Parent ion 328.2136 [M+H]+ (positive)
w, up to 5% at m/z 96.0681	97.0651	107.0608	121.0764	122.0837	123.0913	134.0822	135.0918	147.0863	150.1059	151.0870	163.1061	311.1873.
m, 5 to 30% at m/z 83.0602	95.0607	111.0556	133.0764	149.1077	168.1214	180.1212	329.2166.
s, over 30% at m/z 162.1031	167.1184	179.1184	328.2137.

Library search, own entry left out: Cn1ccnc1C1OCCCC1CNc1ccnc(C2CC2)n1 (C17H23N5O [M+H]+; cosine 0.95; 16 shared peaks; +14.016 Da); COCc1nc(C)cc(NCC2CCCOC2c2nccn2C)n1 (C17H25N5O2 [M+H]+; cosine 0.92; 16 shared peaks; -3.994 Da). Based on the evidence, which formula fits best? C18H25N5O. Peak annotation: 179.1184 C10H15N2O+, 167.1184 C9H15N2O+, 162.1031 C9H12N3+. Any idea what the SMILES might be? Cc1cc(NCC2CCCOC2c2nccn2C)nc(C2CC2)n1. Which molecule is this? 2-cyclopropyl-6-methyl-N-{[(2R,3S)-2-(1-methyl-1H-imidazol-2-yl)oxan-3-yl]methyl}pyrimidin-4-amine. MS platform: Bruker timsTOF Pro 2. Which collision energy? stepped 20/40/60 eV. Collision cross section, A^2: 184.1.
